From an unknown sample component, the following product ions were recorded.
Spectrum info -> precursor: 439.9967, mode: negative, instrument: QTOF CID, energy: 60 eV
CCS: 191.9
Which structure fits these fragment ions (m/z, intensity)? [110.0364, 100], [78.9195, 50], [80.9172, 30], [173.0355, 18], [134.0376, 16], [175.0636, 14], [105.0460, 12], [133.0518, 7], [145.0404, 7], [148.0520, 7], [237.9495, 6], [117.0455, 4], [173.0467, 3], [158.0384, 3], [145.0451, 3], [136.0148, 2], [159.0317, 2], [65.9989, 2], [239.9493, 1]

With [M-H]- as the ion type, we get M = 439.9967 + 1.0073 = 441.0040.
The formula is C16H11BrF3N5O2 (-1.9 ppm, RDBE 12).
Identify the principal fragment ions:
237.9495 C7H4BrF3N-, loss of C9H6N4O2
173.0467 C8H5N4O-, loss of C8H5BrF3NO
133.0518 C6H5N4-, loss of C10H5BrF3NO2
78.9195 Br-, loss of C16H10F3N5O2; bromide
The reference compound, c1cc(NC(=O)c2cnn(-c3ccc(=O)[nH]n3)c2C)cc(C(F)(F)F)c1Br, has the formula C16H11BrF3N5O2.
